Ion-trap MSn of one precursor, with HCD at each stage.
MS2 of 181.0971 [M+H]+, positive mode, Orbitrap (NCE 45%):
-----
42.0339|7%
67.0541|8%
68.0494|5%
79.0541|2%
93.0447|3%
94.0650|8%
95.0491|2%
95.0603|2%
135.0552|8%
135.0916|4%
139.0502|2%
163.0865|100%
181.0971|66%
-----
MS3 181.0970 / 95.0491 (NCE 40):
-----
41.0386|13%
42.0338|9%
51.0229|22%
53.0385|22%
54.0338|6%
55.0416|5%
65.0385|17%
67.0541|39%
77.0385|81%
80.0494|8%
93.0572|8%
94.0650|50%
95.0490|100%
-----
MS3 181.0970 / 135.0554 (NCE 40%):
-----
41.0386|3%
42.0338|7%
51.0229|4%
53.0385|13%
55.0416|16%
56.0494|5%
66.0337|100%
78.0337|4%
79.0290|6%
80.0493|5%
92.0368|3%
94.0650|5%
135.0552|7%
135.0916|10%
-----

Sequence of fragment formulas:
C9H13N2O2+, minus C2H6O gives C7H7N2O+
Formula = C9H12N2O2
Smiles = OC(=O)c1nn(C)c2c1CCCC2
Name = 1-METHYL-4,5,6,7-TETRAHYDRO-1H-INDAZOLE-3-CARBOXYLIC ACID
